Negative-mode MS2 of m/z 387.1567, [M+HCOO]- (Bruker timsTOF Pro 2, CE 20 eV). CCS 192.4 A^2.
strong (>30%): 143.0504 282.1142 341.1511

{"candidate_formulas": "C19H22N2O4 (+1.6 ppm), C14H23ClN6O2 (+4.1 ppm), C20H23FN2S (+5.6 ppm), C12H19FN8O3 (+6.1 ppm); 57 CHNOPSFCl formulas within 10 ppm", "formula": "C19H22N2O4", "fragments": "341.1511 C19H21N2O4-; 282.1142 C17H16NO3-; 143.0504 C10H7O-", "neutral_losses": "CH2O2 (formic acid from the adduct) to 341.1511", "smiles": "NC(=O)CC1(O)CCCN(C(=O)COc2ccc3ccccc3c2)C1"}
